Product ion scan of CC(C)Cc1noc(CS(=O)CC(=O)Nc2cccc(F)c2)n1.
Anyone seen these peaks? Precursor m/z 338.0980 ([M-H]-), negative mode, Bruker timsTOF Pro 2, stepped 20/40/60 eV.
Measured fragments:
peaks = {90.034: (57, "C6H4N-"), 99.986: (53, "C3H2NOS-"), 110.041: (999, "C6H5FN-"), 152.052: (76, "C8H7FNO-"), 183.059: (280, "C8H11N2OS-"), 185.039: (416, "C7H9N2O2S-"), 199.010: 40, 288.116: 54}
Ion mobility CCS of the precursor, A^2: 181.6
